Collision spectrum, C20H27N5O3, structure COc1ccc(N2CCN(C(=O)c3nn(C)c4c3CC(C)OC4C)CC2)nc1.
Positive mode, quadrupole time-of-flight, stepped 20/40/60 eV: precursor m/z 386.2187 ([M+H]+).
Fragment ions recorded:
193.0985 [100] <C10H13N2O2+>; 386.2194 [94] <C20H28N5O3+>; 149.0719 [68] <C8H9N2O+>; 236.1403 [9] <C12H18N3O2+>; 192.1141 [6] <C10H14N3O+>
